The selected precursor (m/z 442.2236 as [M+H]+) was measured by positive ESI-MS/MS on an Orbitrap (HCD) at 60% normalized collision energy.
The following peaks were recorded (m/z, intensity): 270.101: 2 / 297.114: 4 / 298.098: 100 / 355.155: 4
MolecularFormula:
C26H27N5O2
What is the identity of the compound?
N-[3-(MORPHOLIN-4-YL)PROPYL]-3,6-DIPHENYL-2H-PYRAZOLO[3,4-B]PYRIDINE-4-CARBOXAMIDE
Any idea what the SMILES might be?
O=C(NCCCN1CCOCC1)c1cc(-c2ccccc2)nc2n[nH]c(-c3ccccc3)c12
